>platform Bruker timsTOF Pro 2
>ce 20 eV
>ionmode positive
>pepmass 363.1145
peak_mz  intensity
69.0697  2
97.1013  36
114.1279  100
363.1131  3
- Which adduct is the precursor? [M+H]+
- Formula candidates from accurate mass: C15H23ClN2O4S (+1.4 ppm), C16H24ClO5P (+6.2 ppm), C18H19FN2O3S (-7.8 ppm); 121 CHNOPSFCl formulas within 10 ppm
- What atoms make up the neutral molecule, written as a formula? C15H23ClN2O4S
- What's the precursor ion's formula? C15H24ClN2O4S+
- Assign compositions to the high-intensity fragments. 114.1279 C7H16N+; 97.1013 C7H13+
- Functional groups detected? ester, methoxy, primary amine, sulfonamide, benzene ring, aryl chloride
- Structure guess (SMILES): COC(=O)c1cc(Cl)cc(S(=O)(=O)NC(C)(CN)CC(C)C)c1
